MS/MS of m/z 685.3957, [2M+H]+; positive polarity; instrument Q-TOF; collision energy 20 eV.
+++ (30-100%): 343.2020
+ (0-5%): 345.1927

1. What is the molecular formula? C20H26N2O3
2. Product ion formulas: 343.2020 C20H27N2O3+
